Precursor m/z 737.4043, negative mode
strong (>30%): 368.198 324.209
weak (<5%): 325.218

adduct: [2M-H]-
formula: C21H27N3O3
fragments: 368.198 C21H26N3O3-; 324.209 C20H26N3O-
groups: carboxylic acid; amide; benzene ring; piperidine; pyrazole
smiles: CCn1cc(C(=O)N2CCC(C(=O)O)(c3ccccc3)CC2)c(C(C)C)n1
instrument: Bruker timsTOF Pro 2
collision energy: 20 eV
ccs: 281.2
